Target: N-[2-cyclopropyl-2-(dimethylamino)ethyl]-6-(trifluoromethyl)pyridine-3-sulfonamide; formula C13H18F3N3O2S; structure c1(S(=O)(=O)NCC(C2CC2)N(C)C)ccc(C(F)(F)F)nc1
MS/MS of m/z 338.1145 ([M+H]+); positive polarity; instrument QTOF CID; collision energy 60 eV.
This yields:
# ProductMz,norm. int.,Annotation
75.0043,2,
96.0250,19,
126.0159,26,
146.0221,100,C6H3F3N+
Collision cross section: 175.4
